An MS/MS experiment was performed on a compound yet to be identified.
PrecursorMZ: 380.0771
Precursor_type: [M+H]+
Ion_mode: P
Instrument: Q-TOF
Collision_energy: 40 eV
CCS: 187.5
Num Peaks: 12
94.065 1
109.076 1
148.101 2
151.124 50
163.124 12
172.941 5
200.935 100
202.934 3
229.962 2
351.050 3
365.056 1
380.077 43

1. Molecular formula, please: C17H19BrFN3O
2. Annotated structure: CC(C)c1nc2c(n1C)CCN(C(=O)c1ccc(Br)c(F)c1)C2
